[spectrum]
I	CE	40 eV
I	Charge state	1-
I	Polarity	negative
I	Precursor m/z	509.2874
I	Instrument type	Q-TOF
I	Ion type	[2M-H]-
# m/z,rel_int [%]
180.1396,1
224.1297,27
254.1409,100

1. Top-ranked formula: C13H21NO4
2. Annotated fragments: 254.1409 C13H20NO4-, 224.1297 C12H18NO3-
3. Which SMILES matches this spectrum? C(=O)(NC1CC2CC(C(=O)O)CC21)C(C)(C)CO
